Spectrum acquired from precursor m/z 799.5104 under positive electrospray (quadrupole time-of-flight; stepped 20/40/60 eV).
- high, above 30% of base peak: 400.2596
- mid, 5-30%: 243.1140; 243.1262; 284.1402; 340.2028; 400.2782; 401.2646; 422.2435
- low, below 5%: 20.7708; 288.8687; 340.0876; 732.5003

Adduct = [2M+H]+
Formula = C23H33N3O3
Precursor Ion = C46H67N6O6+
Smiles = CCCOC1CCCN(C(=O)c2nn(-c3ccccc3)cc2OCC(C)C)CC1
Name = 1-[4-(2-methylpropoxy)-1-phenyl-1H-pyrazole-3-carbonyl]-4-propoxyazepane
